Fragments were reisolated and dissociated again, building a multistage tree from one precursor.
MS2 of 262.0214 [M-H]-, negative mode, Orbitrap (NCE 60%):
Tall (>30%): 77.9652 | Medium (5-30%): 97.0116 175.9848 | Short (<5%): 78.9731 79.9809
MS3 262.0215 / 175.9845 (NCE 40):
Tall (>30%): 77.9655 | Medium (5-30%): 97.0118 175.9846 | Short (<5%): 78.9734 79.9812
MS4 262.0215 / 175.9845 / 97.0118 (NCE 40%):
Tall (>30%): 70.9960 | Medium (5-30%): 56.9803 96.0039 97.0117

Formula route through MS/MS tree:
C9H12NO4S2-, minus C4H6O2 gives C5H6NO2S2-, minus HNO2S gives C5H5S-
{"formula": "C9H13NO4S2", "smiles": "Cc1ccsc1S(=O)(=O)NC(C)CC(=O)O"}
